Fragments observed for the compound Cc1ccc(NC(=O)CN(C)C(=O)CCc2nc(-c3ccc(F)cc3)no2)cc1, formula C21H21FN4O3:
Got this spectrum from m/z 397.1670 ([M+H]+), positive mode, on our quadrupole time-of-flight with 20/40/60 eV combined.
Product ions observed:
(117.044 2), (124.062 2), (135.050 3), (137.052 33) C7H6FN2+, (148.017 2), (148.056 60), (159.096 2), (163.066 4), (164.070 3), (174.032 4), (174.038 6) C10H5FNO+, (191.063 83), (219.057 100), (262.095 4), (262.100 3), (290.094 90)
CCS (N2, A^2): 190.5
